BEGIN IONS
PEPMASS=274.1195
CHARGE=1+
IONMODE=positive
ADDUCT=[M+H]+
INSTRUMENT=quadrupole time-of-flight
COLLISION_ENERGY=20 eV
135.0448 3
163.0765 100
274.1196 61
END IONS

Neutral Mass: 273.1113
Formula: C14H15N3O3
Fragments: 163.0765 C10H11O2+
Smiles: c1c(O)ncnc1NCc1ccc2c(c1)OCCCO2
